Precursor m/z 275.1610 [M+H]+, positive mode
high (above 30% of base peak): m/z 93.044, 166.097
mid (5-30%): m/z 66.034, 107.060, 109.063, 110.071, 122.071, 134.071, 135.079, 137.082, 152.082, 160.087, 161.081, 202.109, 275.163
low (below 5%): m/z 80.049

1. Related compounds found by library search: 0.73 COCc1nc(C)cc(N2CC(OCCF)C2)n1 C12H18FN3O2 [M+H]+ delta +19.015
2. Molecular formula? C13H18N6O
3. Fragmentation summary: 166.097 C8H12N3O+; 152.082 C7H10N3O+; 110.071 C5H8N3+; 109.063 C5H7N3+; 93.044 C5H5N2+
4. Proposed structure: n1c(C)cc(N2CC(c3n[nH]c(C)n3)C2)nc1COC
5. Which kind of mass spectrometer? Orbitrap ID-X
6. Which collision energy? 45% (normalized)
